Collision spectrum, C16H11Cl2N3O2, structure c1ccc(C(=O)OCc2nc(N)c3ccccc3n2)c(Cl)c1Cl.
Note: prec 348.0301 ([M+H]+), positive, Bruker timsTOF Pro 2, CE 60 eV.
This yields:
strong (>30%): 144.9613 [C6H3Cl2+] 108.9843 [C6H2Cl+] 172.9563 [C7H3Cl2O+] 129.0451 [C8H5N2+]
medium (5-30%): 172.9681 102.0339 74.0152 [C6H2+]
